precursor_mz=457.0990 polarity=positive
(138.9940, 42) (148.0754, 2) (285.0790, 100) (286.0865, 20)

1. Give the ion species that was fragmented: [M+H]+
2. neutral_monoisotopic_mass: 456.0911
3. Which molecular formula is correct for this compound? C23H21ClN2O4S
4. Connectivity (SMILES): COc1ccc(S(=O)(=O)N2CCCc3cc(NC(=O)c4ccccc4Cl)ccc32)cc1
5. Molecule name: 2-chloro-N-[1-(4-methoxybenzenesulfonyl)-1,2,3,4-tetrahydroquinolin-6-yl]benzamide
6. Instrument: Orbitrap ID-X
7. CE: NCE 30%
